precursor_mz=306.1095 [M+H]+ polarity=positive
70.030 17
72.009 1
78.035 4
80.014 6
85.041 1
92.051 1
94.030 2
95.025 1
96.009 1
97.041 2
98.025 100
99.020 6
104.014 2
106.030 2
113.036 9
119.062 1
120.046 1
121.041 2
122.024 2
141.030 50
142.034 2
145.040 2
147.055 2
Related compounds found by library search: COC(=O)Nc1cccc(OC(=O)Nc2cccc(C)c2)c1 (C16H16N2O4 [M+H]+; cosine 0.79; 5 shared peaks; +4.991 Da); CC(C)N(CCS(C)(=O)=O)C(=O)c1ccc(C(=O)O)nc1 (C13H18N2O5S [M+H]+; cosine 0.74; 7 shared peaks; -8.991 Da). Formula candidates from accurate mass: C15H11N7O (-0.9 ppm), C14H15N3O5 (+3.5 ppm), C9H21F2N3O2S2 (-6.9 ppm); 45 CHNOPSFCl formulas within 10 ppm. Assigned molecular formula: C14H15N3O5. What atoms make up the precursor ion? C14H16N3O5+. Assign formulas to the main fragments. 141.030 C5H5N2O3+, 98.025 C4H4NO2+, 70.030 C3H4NO+. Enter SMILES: CC(C)N1C(=O)CC(NC(=O)c2ccc(C(=O)O)nc2)C1=O. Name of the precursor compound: 5-{[2,5-dioxo-1-(propan-2-yl)pyrrolidin-3-yl]carbamoyl}pyridine-2-carboxylic acid. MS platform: Bruker timsTOF Pro 2. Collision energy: 60 eV. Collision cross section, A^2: 181.7.
